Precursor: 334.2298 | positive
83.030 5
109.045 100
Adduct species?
[M+H]+
Formula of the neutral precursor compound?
C19H28FN3O
Fragment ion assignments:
109.045 C7H6F+
Diagnostic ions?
109.045 = fluorobenzyl
Structure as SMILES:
CC(N)C1CCCN(C(=O)C2CCCN2Cc2ccc(F)cc2)C1
Name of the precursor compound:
1-(1-{1-[(4-fluorophenyl)methyl]pyrrolidine-2-carbonyl}piperidin-3-yl)ethan-1-amine
Instrument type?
Bruker timsTOF Pro 2
Which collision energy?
60 eV
CCS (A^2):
177.6
